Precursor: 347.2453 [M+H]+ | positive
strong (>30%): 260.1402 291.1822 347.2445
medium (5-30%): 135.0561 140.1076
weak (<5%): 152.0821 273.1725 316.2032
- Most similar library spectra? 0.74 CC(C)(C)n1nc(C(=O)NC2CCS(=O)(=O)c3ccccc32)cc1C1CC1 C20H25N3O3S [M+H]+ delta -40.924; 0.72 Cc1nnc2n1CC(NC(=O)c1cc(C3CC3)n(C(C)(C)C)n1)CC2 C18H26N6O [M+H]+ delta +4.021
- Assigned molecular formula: C19H30N4O2
- Formula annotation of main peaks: 291.1822 C15H23N4O2+, 260.1402 C14H18N3O2+, 140.1076 C8H14NO+
- Present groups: amide, pyrazole
- What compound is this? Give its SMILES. CNC(=O)C1CCC(NC(=O)c2cc(C3CC3)n(C(C)(C)C)n2)CC1
- Instrument: Bruker timsTOF Pro 2
- Collision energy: 20 eV
- CCS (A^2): 190.2
